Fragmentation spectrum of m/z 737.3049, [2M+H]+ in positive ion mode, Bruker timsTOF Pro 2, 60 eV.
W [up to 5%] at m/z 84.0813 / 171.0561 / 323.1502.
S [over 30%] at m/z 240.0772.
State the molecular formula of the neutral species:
C19H20N4O4
Groups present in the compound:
carboxylic acid; amide; benzene ring; piperidine; pyrimidine
Canonical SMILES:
Cc1nccc(C(=O)Nc2cccc(C(=O)N3CCCCC3C(=O)O)c2)n1
